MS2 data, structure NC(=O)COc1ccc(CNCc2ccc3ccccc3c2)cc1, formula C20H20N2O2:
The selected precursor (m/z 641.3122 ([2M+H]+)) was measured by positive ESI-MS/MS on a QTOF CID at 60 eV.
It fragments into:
| m/z | rel. int. | ion |
|---|---|---|
| 164.0717 | 100 | C9H10NO2+ |
| 107.0505 | 47 | C7H7O+ |
| 138.0929 | 6 | C8H12NO+ |
| 231.1159 | 3 | C18H15+ |
